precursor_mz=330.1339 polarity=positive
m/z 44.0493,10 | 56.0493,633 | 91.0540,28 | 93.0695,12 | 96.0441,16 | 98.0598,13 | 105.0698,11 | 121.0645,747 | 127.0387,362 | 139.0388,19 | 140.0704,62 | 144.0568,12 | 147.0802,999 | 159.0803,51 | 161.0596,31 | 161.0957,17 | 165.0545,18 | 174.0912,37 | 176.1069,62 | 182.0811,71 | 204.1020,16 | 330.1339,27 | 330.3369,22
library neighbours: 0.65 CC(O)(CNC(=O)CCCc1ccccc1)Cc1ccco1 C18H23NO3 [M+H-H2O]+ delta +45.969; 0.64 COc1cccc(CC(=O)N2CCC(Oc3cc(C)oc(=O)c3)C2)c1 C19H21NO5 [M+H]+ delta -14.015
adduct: [M+H]+
formula: C18H19NO5
precursor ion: C18H20NO5+
diagnostic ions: 91.0540 = benzyl/tropylium
smiles: COc1ccccc1CC(=O)N1CC(Oc2cc(C)oc(=O)c2)C1
instrument: Orbitrap ID-X
collision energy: NCE 30%
